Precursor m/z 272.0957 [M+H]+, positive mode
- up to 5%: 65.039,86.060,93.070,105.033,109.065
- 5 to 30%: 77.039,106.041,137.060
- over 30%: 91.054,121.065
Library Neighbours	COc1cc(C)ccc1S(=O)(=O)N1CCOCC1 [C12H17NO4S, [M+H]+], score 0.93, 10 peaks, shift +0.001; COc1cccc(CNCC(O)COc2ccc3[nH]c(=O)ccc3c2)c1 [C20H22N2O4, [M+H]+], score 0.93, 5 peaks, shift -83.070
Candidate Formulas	C12H17NO4S (+2.2 ppm), C15H14ClN3 (+2.9 ppm), C12H18ClN3S (-9.5 ppm); 22 CHNOPSFCl formulas within 10 ppm
Formula	C12H17NO4S
Smiles	O(C)c1ccc(S(=O)(=O)N2CCOCC2)c(C)c1
Name	4-(4-methoxy-2-methylbenzenesulfonyl)morpholine
Instrument	Bruker timsTOF Pro 2
Collision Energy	40 eV
Ccs	155.1
